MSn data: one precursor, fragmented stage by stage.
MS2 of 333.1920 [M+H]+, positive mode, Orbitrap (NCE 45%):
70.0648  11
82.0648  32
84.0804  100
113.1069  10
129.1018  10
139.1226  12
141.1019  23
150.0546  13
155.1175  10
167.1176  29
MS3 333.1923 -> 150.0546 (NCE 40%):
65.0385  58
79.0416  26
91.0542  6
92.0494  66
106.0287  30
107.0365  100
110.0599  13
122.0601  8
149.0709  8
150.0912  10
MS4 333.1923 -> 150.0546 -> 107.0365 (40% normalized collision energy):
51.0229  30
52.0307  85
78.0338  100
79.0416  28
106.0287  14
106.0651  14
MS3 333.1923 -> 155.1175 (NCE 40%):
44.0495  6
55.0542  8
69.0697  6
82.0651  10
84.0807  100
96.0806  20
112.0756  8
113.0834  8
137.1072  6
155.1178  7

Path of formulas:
C17H25N4O3+ -(C9H17N3O)-> C8H8NO2+ -(C2H3O)-> C6H5NO+
C17H25N4O3+ -(C9H10N2O2)-> C8H15N2O+
Which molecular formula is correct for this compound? C17H24N4O3
Structure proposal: COc1cncc(C(=O)NC2CN(C3CCCN(C)C3=O)C2)c1C
